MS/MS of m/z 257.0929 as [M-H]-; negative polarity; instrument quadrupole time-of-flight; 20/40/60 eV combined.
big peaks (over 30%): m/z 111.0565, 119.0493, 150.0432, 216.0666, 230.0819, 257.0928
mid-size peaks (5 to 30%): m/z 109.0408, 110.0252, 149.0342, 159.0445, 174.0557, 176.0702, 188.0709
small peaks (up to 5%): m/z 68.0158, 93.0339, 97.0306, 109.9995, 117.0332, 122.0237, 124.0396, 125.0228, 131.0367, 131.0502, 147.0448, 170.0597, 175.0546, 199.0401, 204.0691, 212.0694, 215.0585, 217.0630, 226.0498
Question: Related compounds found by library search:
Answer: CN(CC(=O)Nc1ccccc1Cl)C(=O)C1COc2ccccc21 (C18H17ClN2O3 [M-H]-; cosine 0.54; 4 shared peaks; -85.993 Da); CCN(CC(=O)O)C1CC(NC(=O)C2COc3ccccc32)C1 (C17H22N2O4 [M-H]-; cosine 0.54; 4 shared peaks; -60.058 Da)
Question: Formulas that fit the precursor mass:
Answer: C14H14N2O3 (-1.0 ppm), C14H17ClF2 (+5.8 ppm), C7H19FN4OS2 (+6.8 ppm), C12H19O4P (-7.4 ppm), C10H10N8O (+9.4 ppm); 24 CHNOPSFCl formulas within 10 ppm
Question: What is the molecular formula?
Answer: C14H14N2O3
Question: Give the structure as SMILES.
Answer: N#CCC1(O)CN(C(=O)C2Cc3ccccc3O2)C1
